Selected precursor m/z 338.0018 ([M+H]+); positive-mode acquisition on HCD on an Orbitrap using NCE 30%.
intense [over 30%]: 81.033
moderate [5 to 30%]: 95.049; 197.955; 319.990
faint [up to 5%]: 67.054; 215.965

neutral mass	336.9950
fragments	319.990 C14H11BrNO3+, 215.965 C7H7BrNO2+, 197.955 C7H5BrNO+, 95.049 C6H7O+, 81.033 C5H5O+
formula	C14H12BrNO4
rdbe	9
smiles	O=C(CCc1ccco1)Nc1cc(Br)cc(C(=O)O)c1
